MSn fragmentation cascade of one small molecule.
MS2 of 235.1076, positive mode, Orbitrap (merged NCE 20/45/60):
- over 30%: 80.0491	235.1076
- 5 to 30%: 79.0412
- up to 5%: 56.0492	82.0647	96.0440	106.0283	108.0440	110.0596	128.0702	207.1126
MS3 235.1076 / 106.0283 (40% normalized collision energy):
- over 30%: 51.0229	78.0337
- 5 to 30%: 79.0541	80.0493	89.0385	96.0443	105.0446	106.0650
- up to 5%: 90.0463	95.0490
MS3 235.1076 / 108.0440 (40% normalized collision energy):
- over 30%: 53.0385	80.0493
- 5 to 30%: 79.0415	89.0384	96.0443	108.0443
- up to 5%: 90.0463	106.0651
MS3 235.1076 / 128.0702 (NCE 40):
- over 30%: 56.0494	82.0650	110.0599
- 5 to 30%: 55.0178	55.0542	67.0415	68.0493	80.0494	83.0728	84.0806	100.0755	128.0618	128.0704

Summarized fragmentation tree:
C12H15N2O3+, minus C6H11NO2 gives C6H4NO+
C12H15N2O3+, minus C6H9NO2 gives C6H6NO+
C12H15N2O3+, minus C6H5NO gives C6H10NO2+
1. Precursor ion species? [M+H]+
2. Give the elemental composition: C12H14N2O3
3. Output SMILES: c1cc(C(=O)N2CCCC(C(=O)O)C2)ccn1
